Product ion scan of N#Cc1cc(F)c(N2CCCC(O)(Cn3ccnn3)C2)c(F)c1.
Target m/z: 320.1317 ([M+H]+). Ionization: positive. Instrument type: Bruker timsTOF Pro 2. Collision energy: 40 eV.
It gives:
strong (>30%): 233.089 167.042 181.058 70.041 205.058 165.026
medium (5-30%): 193.058 218.065 221.088 217.058 79.055 179.042
CCS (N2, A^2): 177.8
